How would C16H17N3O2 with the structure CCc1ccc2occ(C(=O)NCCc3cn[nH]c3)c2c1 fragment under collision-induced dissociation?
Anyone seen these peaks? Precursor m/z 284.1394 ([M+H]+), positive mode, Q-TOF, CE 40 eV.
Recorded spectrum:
68.0497 2
91.0547 3 C7H7+
95.0606 25 C5H7N2+
115.0546 7 C9H7+
117.0700 4 C9H9+
130.0417 6
158.0367 4
173.0602 100 C11H9O2+
